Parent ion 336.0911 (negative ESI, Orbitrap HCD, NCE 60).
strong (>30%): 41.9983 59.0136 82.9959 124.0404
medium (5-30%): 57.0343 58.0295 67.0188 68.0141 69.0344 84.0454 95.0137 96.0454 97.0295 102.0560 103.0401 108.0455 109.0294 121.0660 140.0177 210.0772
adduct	[M-H]-
neutral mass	337.0984
formula	C16H19NO5S
smiles	CC(=O)OC(C)(C)C(=O)NCC(O)(c1ccco1)c1cccs1
